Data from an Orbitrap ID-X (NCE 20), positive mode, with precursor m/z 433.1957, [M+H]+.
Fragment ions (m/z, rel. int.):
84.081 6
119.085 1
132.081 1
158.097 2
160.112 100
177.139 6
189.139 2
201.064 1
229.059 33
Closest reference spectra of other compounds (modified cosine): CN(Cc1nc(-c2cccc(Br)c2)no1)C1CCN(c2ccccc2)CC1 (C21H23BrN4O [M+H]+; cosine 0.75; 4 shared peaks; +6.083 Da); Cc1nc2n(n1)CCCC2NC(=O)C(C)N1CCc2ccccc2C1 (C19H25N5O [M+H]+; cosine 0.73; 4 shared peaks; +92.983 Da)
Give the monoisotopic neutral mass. 432.1885
Proposed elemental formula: C21H23F3N6O
Note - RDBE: 12
Present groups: methoxy; secondary amine; benzene ring; piperidine; trifluoromethyl
What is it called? Vofopitant
SMILES: c1c(-n2nnnc2C(F)(F)F)ccc(OC)c1CNC1CCCNC1c1ccccc1
